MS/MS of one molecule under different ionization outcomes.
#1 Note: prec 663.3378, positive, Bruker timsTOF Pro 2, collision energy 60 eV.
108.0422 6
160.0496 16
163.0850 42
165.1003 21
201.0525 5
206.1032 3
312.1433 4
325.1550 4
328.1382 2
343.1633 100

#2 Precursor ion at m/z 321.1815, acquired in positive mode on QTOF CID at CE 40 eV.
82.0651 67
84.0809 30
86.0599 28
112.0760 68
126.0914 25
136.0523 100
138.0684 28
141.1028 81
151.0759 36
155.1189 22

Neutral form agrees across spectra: 320.1743 from 663.3378 as [2M+Na]+; 320.1742 from 321.1815 as [M+H]+.
Formula	C17H24N2O4
Fragments	from the [2M+Na]+ precursor, 343.1633 C17H24N2NaO4+; 201.0525 C10H10NaO3+; 165.1003 C7H14N2NaO+; 163.0850 C7H12N2NaO+; 108.0422 C4H7NNaO+
Smiles	CNC(=O)C1CCN(C(=O)COc2ccc(C)cc2OC)CC1
